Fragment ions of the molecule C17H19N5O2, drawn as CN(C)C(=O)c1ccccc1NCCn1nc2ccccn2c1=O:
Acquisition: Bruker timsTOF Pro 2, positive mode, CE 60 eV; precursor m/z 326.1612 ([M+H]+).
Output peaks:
116.050:100[C8H6N+] 78.034:54 89.039:37[C7H5+] 129.058:29[C9H7N+] 132.045:24[C8H6NO+] 144.045:16[C9H6NO+] 106.066:15[C7H8N+]
Collision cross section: 167.4
